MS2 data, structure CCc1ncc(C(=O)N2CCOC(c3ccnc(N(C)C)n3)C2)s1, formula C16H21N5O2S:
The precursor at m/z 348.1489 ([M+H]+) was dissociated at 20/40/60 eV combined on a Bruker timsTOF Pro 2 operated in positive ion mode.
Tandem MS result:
- large (>30%): 112.022 [C5H6NS+],140.017 [C6H6NOS+],183.059 [C8H11N2OS+],348.149 [C16H22N5O2S+]
- medium (5-30%): 139.033 [C6H7N2S+],166.098 [C8H12N3O+]
- small (<5%): 114.017,124.087 [C6H10N3+],138.103 [C7H12N3+],142.013,164.082 [C8H10N3O+],185.056,235.119 [C11H15N4O2+],277.112 [C13H17N4OS+]
